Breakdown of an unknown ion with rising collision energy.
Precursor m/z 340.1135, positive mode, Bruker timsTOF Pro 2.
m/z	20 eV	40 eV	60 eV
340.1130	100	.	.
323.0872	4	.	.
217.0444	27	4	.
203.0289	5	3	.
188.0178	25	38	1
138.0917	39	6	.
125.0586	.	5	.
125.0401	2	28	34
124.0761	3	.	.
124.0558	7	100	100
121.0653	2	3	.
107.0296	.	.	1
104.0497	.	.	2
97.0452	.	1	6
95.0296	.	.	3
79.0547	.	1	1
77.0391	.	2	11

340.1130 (C15H19FN3O3S+) dominates at low energy and 124.0558 (C7H7FN+) at high energy.
1. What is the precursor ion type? [M+H]+
2. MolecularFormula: C15H18FN3O3S
3. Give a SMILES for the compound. NS(=O)(=O)c1ccc(CNCc2noc3c2CCCC3)c(F)c1
4. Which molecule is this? 3-fluoro-4-({[(4,5,6,7-tetrahydro-1,2-benzoxazol-3-yl)methyl]amino}methyl)benzene-1-sulfonamide
